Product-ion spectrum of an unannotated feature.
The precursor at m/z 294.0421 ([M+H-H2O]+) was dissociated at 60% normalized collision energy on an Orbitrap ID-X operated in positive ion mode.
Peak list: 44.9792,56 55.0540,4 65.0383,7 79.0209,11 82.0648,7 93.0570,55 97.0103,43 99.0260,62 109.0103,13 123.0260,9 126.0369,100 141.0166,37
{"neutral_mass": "311.0450", "precursor_ion": "C14H13FNOS2+", "fragments": "141.0166 C7H6FS+; 126.0369 C6H8NS+; 123.0260 C7H7S+; 109.0103 C6H5S+; 99.0260 C5H7S+; 97.0103 C5H5S+; 44.9792 CHS+", "formula": "C14H14FNO2S2", "rdbe": "8", "groups": "amide; alcohol; thioether; benzene ring; thiophene; aryl fluoride", "smiles": "O=C(CSc1ccc(F)cc1)NCC(O)c1ccsc1"}
